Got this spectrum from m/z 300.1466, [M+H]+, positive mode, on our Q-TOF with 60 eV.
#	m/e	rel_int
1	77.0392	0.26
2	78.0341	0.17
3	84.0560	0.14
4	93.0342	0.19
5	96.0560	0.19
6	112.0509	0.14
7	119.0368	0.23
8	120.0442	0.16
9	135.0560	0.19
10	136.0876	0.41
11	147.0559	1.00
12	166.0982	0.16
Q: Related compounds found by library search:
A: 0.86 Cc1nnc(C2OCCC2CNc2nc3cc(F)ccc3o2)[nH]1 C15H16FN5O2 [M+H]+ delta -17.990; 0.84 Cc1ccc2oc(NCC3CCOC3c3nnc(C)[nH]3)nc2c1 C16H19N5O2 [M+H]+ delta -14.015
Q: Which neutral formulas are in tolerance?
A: C12H18FN5O3 (-0.1 ppm), C15H17N5O2 (+3.7 ppm), C7H22ClN9S (-4.7 ppm), C10H23FN3O4P (-5.7 ppm), C20H17N3 (-9.8 ppm); 26 CHNOPSFCl formulas within 10 ppm
Q: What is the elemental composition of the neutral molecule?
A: C15H17N5O2
Q: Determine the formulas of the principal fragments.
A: 147.0559 C8H7N2O+, 136.0876 C7H10N3+, 77.0392 C6H5+
Q: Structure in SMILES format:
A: O1CCC(CNc2nc3ccccc3o2)C1c1nnc(C)[nH]1
